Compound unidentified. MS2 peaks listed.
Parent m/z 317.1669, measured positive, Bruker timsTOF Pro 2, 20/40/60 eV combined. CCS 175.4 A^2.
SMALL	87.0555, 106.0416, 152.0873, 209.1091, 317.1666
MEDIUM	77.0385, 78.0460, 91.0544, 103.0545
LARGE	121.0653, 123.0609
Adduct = [M+H]+
Formula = C18H21FN2O2
Smiles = C(=O)(NCc1ccc(OC)cc1)N(C)C(C)c1ccc(F)cc1
